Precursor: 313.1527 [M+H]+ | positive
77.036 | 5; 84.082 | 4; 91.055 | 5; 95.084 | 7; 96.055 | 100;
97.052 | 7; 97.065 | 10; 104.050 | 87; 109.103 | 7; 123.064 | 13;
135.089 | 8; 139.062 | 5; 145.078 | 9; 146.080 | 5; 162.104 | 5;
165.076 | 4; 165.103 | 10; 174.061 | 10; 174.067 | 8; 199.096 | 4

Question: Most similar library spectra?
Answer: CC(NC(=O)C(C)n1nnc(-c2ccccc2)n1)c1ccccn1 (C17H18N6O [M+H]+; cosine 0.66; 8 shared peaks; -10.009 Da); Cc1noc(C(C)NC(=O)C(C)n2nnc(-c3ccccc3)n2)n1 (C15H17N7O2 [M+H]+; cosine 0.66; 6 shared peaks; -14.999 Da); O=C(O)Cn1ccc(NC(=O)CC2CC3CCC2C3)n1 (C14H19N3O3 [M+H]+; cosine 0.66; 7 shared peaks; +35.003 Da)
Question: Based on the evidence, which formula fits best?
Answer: C14H16N8O
Question: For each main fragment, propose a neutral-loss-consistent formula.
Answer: 165.076 C7H9N4O+, 139.062 C5H7N4O+, 97.052 C3H5N4+, 96.055 C4H6N3+
Question: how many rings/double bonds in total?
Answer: 11
Question: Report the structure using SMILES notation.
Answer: Cc1nc(CNC(=O)C(C)n2nnc(-c3ccccc3)n2)n[nH]1
Question: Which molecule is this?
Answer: N-[(5-methyl-1H-1,2,4-triazol-3-yl)methyl]-2-(5-phenyl-2H-1,2,3,4-tetrazol-2-yl)propanamide
Question: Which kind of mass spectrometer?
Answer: Bruker timsTOF Pro 2
Question: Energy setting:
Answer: 40 eV
Question: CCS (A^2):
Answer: 176.9
